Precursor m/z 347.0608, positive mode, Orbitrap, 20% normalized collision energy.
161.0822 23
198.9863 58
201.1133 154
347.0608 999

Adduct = [M+H]+
Formula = C14H15BrN6
Fragments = 201.1133 C11H13N4+, 198.9863 C7H8BrN2+
Smiles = Cn1c(N2CC(Cn3cc(Br)cn3)C2)nc2cccnc21
